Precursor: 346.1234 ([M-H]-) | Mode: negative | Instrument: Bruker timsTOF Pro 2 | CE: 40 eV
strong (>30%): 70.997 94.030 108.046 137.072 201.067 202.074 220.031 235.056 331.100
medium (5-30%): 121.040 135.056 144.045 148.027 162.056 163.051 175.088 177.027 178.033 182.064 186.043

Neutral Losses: CH3 (a methyl radical) to 331.100
Formula: C17H21N3O3S
Groups: amide, pyridine, thiazole
Smiles: Cc1nc(C2CCCOC2)sc1C(=O)N(C)Cc1cccc(=O)[nH]1
